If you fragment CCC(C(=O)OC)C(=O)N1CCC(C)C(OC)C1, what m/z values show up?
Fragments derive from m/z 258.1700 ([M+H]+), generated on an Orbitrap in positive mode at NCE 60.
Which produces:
56.0493 47
59.0489 100
69.0696 28
70.0649 38
81.0697 18
82.0649 19
96.0806 21
98.0963 75
